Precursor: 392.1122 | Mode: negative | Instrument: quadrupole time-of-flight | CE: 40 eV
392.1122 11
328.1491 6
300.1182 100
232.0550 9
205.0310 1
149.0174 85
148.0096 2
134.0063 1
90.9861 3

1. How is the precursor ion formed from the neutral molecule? [M-H]-
2. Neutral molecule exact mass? 393.1181
3. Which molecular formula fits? C18H23N3O3S2
4. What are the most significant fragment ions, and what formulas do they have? 300.1182 C16H18N3OS-, 232.0550 C11H10N3OS-, 149.0174 C7H5N2S-
5. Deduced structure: C1CCCC2(C1)CN(CC(=O)Nc1nc3ccccc3s1)CCS2(=O)=O
6. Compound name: N-(1,3-benzothiazol-2-yl)-2-{1,1-dioxo-1lambda6-thia-4-azaspiro[5.5]undecan-4-yl}acetamide
